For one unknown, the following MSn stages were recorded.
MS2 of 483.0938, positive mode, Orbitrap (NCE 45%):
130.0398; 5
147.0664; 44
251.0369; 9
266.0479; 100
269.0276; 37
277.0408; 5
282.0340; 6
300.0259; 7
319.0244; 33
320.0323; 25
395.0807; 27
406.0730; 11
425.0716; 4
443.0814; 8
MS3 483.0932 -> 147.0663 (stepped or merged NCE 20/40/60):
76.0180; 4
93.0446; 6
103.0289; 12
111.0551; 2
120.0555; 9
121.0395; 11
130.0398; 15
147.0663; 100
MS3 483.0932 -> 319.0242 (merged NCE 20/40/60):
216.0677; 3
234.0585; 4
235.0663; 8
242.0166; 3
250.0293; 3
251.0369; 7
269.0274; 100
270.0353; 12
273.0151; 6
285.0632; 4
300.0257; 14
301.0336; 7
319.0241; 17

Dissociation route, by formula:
C23H15ClF3N6O+ -(C16H8ClF3N2O)-> C7H7N4+
C23H15ClF3N6O+ -(C7H8N4O)-> C16H7ClF3N2+
ADDUCT: [M+H]+
FORMULA: C23H14ClF3N6O
SMILES: c1cnc2c(NC(c3cc4cccc(Cl)c4nc3-c3ccc[n+]([O-])c3)C(F)(F)F)ncnc2c1
NAME: Seletalisib
